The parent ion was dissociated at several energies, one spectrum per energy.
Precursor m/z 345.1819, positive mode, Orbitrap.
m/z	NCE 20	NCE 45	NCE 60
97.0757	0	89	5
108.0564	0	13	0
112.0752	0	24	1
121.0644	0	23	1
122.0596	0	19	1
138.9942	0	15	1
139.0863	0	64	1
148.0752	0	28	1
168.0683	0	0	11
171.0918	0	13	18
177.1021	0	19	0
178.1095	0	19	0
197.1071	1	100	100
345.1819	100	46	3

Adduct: [M+H]+
Fragments: 171.0918 C11H11N2+; 168.0683 C11H8N2+; 148.0752 C7H8N4+
Formula: C20H20N6
Name: 2-(1-{3-methyl-3H-imidazo[4,5-b]pyridin-2-yl}piperidin-4-yl)-1,8-naphthyridine
Smiles: c1cc2cccnc2nc1C1CCN(c2nc3cccnc3n2C)CC1
